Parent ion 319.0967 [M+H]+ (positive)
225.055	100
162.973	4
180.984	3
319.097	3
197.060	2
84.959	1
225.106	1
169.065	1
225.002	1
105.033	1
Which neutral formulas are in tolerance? C20H14O4 (+0.7 ppm), C12H15F5O4 (+1.2 ppm), C21H10N4 (-3.5 ppm); 36 CHNOPSFCl formulas within 5 ppm
What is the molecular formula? C20H14O4
Which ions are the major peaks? 225.055 C14H9O3+
Output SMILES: O=C1OC(c2ccc(O)cc2)(c2ccc(O)cc2)c2ccccc21
Substance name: phenolphthalein
Instrument: Orbitrap ID-X
CE: NCE 30%
